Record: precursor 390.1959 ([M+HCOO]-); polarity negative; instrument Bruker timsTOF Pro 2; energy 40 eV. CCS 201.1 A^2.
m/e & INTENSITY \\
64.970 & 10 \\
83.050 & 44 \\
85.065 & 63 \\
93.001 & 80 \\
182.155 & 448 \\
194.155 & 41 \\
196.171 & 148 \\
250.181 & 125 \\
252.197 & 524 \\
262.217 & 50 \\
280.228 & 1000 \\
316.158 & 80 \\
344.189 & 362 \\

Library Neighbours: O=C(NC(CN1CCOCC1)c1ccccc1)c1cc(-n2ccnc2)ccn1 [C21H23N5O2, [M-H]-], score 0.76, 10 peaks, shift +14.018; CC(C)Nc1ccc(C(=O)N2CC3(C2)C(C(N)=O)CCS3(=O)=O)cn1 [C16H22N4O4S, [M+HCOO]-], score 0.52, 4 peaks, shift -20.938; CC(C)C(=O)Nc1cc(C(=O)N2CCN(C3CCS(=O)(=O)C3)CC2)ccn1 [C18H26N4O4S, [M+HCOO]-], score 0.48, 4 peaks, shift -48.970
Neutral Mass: 345.1974
Candidate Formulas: C17H31NO4S (+0.9 ppm), C14H29F2NO6 (+4.1 ppm), C13H30F2N3O3P (-4.6 ppm); 25 CHNOPSFCl formulas within 10 ppm
Formula: C17H31NO4S
Smiles: CCCCC1CCC(C(=O)NCC2(O)CCS(=O)(=O)CC2)CC1
Name: 4-butyl-N-[(4-hydroxy-1,1-dioxo-1lambda6-thian-4-yl)methyl]cyclohexane-1-carboxamide
